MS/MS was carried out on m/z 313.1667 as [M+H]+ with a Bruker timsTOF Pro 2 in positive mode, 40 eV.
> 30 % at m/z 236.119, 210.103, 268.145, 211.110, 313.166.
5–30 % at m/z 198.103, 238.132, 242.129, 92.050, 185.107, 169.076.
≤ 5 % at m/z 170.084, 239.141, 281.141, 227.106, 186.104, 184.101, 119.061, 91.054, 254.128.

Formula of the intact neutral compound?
C17H20N4O2
Molecular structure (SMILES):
COC1CC(C(N)=O)N(c2ccnc(Cc3ccccc3)n2)C1
